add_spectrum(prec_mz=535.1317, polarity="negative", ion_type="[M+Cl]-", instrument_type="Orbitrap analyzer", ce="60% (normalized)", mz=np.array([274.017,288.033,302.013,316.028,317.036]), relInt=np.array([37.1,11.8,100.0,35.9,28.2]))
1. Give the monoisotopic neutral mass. 500.1627
2. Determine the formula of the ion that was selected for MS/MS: C25H26Cl2FN4O4-
3. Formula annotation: C25H26ClFN4O4
4. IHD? 14
5. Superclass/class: Diazanaphthalenes / Benzodiazines
6. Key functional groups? methoxy, tertiary amine, aniline nitrogen, benzene ring, pyrrolidine, pyrimidine, aryl fluoride
7. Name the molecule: Simotinib
8. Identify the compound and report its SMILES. COc1cc2ncnc(Nc3ccc(F)c(Cl)c3)c2cc1OCCN1CC2(CC2)C2(C1)OCCO2
